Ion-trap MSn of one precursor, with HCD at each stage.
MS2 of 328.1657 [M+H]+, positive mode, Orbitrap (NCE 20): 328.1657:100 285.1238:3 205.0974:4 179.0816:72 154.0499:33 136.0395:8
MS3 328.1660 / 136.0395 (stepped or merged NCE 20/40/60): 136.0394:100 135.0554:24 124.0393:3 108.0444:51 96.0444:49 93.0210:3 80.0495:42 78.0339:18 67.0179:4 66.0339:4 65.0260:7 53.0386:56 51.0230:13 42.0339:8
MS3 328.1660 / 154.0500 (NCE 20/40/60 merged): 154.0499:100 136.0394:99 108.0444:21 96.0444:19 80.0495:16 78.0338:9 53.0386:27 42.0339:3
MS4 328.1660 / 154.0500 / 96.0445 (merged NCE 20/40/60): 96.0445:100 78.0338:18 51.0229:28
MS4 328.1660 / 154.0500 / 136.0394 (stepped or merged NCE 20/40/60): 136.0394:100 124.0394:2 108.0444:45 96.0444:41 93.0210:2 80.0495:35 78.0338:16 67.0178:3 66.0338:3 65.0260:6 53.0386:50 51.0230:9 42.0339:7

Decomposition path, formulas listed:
C18H22N3O3+, minus C11H16N2O gives C7H6NO2+
Chemical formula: C18H21N3O3. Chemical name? 3-[4-(2-methoxyphenyl)piperazine-1-carbonyl]-1-methyl-1,2-dihydropyridin-2-one. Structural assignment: COc1ccccc1N1CCN(C(=O)c2cccn(C)c2=O)CC1.
